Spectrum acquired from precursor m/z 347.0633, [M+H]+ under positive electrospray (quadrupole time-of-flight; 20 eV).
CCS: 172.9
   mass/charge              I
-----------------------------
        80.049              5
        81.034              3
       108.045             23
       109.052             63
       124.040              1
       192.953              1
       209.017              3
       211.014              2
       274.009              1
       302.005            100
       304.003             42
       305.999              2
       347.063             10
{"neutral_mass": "346.0554", "formula": "C14H16ClFN2O3S", "smiles": "CN(C)C(CNS(=O)(=O)c1ccc(Cl)cc1F)c1ccco1", "name": "4-chloro-N-[2-(dimethylamino)-2-(furan-2-yl)ethyl]-2-fluorobenzene-1-sulfonamide"}
